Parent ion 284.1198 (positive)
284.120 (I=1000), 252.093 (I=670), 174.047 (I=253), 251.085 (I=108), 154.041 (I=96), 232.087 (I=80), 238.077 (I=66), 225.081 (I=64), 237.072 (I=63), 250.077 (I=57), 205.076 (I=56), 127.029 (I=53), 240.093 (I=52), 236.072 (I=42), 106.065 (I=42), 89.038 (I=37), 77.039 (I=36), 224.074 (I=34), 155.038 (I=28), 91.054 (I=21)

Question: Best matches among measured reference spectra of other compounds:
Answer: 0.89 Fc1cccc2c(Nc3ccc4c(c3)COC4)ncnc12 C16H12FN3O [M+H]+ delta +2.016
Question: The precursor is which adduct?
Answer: [M+H]+
Question: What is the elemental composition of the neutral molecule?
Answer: C16H14FN3O
Question: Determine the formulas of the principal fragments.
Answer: 252.093 C15H11FN3+, 251.085 C15H10FN3+, 250.077 C15H9FN3+, 238.077 C14H9FN3+, 232.087 C15H10N3+
Question: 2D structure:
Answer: COCc1cccc(Nc2ncnc3c(F)cccc23)c1
Question: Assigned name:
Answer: 8-fluoro-N-[3-(methoxymethyl)phenyl]quinazolin-4-amine
Question: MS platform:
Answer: Bruker timsTOF Pro 2
Question: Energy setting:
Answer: stepped 20/40/60 eV
Question: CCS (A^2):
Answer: 167.6
